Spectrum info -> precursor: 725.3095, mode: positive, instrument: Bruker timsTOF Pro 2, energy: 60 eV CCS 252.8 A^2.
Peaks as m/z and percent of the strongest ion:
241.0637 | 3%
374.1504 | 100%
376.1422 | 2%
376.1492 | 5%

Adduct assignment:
[2M+Na]+
MolecularFormula:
C17H25N3O3S
Ion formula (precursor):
C34H50N6NaO6S2+
Structure, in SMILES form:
c12ccccc1CC(NC(=O)NCC1CCN(S(C)(=O)=O)CC1)C2
Name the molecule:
3-(2,3-dihydro-1H-inden-2-yl)-1-[(1-methanesulfonylpiperidin-4-yl)methyl]urea
